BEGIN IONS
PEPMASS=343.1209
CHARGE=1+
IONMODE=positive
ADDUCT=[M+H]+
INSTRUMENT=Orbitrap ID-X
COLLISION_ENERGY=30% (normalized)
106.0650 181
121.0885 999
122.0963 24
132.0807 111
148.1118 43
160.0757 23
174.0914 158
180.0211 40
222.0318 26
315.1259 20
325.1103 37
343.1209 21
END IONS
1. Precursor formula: C19H20ClN2O2+
2. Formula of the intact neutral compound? C19H19ClN2O2
3. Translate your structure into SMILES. CCc1ccc(NC2CC(=O)N(c3ccc(Cl)cc3C)C2=O)cc1
